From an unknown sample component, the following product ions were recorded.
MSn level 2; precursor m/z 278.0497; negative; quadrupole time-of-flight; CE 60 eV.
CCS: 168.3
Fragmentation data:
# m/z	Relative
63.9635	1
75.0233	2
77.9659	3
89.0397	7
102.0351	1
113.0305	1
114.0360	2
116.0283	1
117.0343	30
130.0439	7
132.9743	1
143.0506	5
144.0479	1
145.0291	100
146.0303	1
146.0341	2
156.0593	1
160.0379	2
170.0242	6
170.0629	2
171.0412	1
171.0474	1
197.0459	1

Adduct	[M-H]-
Neutral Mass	279.0565
Precursor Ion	C13H12NO4S-
Formula	C13H13NO4S
Groups	sulfonamide; benzene ring
Smiles	CC1(NS(=O)(=O)c2ccc3oc(=O)ccc3c2)CC1
